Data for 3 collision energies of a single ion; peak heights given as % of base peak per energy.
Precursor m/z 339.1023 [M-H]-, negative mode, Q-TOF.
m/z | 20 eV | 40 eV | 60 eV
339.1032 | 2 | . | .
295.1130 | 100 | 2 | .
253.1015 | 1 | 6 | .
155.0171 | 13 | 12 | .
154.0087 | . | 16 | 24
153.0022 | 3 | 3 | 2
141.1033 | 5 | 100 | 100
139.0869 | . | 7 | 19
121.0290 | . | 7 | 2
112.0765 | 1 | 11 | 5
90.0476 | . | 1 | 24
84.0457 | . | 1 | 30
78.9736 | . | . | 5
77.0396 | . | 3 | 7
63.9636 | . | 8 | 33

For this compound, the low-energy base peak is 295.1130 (C14H19N2O3S-) and the high-energy base peak is 141.1033 (C7H13N2O-).
Exercise: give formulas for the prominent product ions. 295.1130 C14H19N2O3S-; 155.0171 C7H7O2S-; 154.0087 C7H6O2S-; 141.1033 C7H13N2O-; 139.0869 C7H11N2O-; 112.0765 C6H10NO-; 90.0476 C7H6-; 84.0457 C4H6NO-. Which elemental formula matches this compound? C15H20N2O5S. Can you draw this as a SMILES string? S(=O)(=O)(Cc1ccccc1)N1CCC(NC(=O)CC(=O)O)CC1.
